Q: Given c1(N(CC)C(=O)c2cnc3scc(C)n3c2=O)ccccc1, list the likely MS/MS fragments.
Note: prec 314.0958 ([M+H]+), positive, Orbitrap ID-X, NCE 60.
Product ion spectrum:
MZ	Abund	Annotation
143.027	100
211.017	22
125.017	20	C5H5N2S+
193.006	19	C8H5N2O2S+
98.006	3
